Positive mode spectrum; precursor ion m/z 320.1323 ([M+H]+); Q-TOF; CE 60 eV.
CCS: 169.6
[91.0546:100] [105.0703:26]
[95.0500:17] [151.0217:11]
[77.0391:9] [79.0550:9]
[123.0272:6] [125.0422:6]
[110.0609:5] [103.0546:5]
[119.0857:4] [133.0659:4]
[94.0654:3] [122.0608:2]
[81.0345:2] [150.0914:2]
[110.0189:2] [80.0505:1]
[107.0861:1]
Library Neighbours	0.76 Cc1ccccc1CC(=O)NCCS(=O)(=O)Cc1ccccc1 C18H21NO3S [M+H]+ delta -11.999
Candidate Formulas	C9H23ClFN5O2S (+1.6 ppm), C17H21NO3S (+2.5 ppm), C8H22ClN5O6 (-2.6 ppm), C14H19F2NO5 (+5.9 ppm), C14H17N5O4 (-9.5 ppm); 41 CHNOPSFCl formulas within 10 ppm
Formula	C17H21NO3S
Smiles	C#CCNC(=O)C1(S(=O)(=O)c2cc(C)ccc2C)CCCC1
Name	1-(2,5-dimethylbenzenesulfonyl)-N-(prop-2-yn-1-yl)cyclopentane-1-carboxamide
